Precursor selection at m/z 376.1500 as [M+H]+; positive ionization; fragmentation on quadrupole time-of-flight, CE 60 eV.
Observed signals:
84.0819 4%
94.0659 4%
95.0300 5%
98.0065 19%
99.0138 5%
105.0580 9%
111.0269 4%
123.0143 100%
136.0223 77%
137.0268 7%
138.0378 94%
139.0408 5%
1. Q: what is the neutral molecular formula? C19H22FN3O2S
2. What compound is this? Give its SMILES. O=C(NC(c1nccs1)C1CC1)N1CCC(Oc2ccc(F)cc2)CC1
